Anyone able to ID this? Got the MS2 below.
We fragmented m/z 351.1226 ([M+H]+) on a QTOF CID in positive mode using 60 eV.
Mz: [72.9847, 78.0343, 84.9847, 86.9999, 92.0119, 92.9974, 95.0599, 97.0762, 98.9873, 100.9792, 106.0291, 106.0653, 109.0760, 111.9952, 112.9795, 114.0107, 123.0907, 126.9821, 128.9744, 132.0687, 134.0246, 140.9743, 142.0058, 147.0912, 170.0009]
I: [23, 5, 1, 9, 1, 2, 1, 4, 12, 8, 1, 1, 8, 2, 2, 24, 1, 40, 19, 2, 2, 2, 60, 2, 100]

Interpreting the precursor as [M+H]+ gives M = 351.1226 - 1.0073, i.e. 350.1153 Da.
Candidates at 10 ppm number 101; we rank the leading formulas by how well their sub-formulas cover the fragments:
C16H19ClN4O3 +2.2 ppm, 100%
C14H18N6O3S -2.2 ppm, 100%
C15H19N4O4P +2.7 ppm, 100%
Fragments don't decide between C16H19ClN4O3 and C14H18N6O3S here. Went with C16H19ClN4O3 (+2.2 ppm, RDBE 9).
Can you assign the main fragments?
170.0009 C7H5ClNO2+, loss of C9H15N3O
142.0058 C6H5ClNO+, loss of C10H15N3O2
114.0107 C5H5ClN+, loss of C11H15N3O3
109.0760 C6H9N2+, loss of C10H11ClN2O3
98.9873 C4H2ClN+, loss of C12H18N3O3
97.0762 C5H9N2+, loss of C11H11ClN2O3
78.0343 C5H4N+, loss of C11H16ClN3O3
Here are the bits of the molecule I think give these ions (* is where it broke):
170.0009 *C(=O)c1cnc(OC)c(Cl)c1
142.0058 *c1cnc(OC)c(Cl)c1
114.0107 *c1cnc(*)c(Cl)c1
109.0760 *C(*)c1cnn(C)c1C
Everything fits N(C(=O)c1cnc(OC)c(Cl)c1)C1CCOC1c1cnn(C)c1C, a C16H19ClN4O3 molecule.
